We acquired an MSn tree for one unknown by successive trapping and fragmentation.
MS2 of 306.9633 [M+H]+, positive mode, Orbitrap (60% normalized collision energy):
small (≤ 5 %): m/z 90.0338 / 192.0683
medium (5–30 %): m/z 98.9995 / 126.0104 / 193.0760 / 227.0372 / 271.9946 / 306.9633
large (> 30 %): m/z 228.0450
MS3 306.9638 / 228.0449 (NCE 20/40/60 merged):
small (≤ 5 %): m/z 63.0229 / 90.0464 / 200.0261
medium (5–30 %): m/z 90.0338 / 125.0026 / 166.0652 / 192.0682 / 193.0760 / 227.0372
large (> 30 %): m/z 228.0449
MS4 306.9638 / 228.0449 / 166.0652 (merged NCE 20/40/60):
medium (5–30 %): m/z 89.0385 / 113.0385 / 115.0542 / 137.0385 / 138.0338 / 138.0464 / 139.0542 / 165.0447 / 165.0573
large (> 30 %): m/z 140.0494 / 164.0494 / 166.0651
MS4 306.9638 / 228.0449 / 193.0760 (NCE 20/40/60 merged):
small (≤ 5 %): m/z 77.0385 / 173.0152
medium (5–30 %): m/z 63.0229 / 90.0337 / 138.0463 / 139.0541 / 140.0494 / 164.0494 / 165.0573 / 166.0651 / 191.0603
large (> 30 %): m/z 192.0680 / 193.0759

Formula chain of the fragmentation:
C13H9BrClN2+, minus Br gives C13H9ClN2+, minus Cl gives C13H9N2+
Elemental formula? C13H8BrClN2. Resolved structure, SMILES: Clc1ccc2nc(-c3cccc(Br)c3)[nH]c2c1.
